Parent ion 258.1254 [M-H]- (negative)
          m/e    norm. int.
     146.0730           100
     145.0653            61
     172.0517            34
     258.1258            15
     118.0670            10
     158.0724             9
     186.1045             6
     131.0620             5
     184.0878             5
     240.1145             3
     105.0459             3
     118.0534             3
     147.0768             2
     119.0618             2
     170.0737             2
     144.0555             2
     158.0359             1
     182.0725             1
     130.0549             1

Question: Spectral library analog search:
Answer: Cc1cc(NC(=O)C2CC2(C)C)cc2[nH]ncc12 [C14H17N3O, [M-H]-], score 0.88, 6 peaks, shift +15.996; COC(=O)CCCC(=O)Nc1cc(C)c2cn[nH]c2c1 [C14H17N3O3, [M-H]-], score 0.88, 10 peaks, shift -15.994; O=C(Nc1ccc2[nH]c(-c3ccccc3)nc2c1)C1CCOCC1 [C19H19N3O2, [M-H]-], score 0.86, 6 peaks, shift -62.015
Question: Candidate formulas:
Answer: C6H19ClFN7O (+1.2 ppm), C14H17N3O2 (+2.3 ppm), C11H21ClF3N (+4.7 ppm), C8H19F2N3O4 (-6.5 ppm), C7H14FN9O (+8.3 ppm); 12 CHNOPSFCl formulas within 10 ppm
Question: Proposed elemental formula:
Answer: C14H17N3O2
Question: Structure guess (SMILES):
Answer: Cc1cc(NC(=O)CC2CCOC2)cc2[nH]ncc12
Question: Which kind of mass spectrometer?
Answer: Bruker timsTOF Pro 2
Question: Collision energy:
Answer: 40 eV
Question: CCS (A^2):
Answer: 165.7
